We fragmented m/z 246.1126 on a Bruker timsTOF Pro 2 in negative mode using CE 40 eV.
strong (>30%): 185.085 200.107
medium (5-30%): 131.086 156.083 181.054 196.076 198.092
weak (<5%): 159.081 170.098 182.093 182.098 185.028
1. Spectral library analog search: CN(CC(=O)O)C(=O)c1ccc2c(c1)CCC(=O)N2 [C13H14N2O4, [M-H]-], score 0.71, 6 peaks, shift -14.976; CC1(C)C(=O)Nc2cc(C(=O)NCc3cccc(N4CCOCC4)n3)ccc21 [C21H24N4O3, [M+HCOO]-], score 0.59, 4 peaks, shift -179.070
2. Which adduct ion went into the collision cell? [M-H]-
3. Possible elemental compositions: C8H18N5O2P (+0.3 ppm), C14H17NO3 (-3.9 ppm), C11H18FNO4 (-8.5 ppm), C10H21N3S2 (+8.8 ppm); 11 CHNOPSFCl formulas within 10 ppm
4. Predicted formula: C14H17NO3
5. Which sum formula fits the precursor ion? C14H16NO3-
6. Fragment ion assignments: 200.107 C13H14NO-, 198.092 C13H12NO-, 196.076 C13H10NO-, 185.085 C12H11NO-, 181.054 C12H7NO-, 159.081 C11H11O-, 156.083 C11H10N-, 131.086 C10H11-
7. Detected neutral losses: CH2O2 (formic acid (or H2O + CO)) to 200.107
8. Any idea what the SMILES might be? CN(CC(=O)O)C(=O)c1ccc2c(c1)CCCC2
